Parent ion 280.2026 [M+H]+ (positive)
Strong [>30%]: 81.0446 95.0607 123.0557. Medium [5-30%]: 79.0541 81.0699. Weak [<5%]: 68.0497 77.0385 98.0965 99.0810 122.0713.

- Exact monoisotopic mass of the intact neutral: 279.1947
- Formulas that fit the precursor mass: C8H25N9S (-0.1 ppm), C12H26FN3O3 (-1.8 ppm), C15H25N3O2 (+2.3 ppm), C13H30NO3P (-3.6 ppm), C12H29N3O2S (-9.8 ppm); 8 CHNOPSFCl formulas within 10 ppm
- Formula: C15H25N3O2
- Which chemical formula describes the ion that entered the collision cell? C15H26N3O2+
- What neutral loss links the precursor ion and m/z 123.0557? C9H19NO
- Please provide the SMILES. CC(C)OC1CC(NC(=O)CCc2c[nH]cn2)C1(C)C
- MS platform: Bruker timsTOF Pro 2
- Which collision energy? 40 eV
- CCS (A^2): 178.2
